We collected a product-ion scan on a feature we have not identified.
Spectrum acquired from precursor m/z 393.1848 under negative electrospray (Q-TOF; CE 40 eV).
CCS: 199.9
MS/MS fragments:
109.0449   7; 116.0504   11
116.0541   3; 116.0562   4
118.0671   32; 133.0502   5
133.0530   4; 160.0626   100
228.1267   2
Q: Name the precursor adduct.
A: [M-H]-
Q: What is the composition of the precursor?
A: C21H22FN6O-
Q: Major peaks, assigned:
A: 160.0626 C7H6N5-, 116.0504 C8H6N-, 109.0449 C7H6F-
Q: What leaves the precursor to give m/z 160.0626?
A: C14H16FNO
Q: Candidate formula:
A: C21H23FN6O
Q: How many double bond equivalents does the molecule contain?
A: 13
Q: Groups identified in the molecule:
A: amide; aniline nitrogen; benzene ring; piperidine; pyrazole; aryl fluoride
Q: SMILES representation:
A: O=C(NCCc1ccccc1F)C1CCN(c2cncc(-n3cccn3)n2)CC1
Q: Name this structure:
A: N-[2-(2-fluorophenyl)ethyl]-1-[6-(1H-pyrazol-1-yl)pyrazin-2-yl]piperidine-4-carboxamide
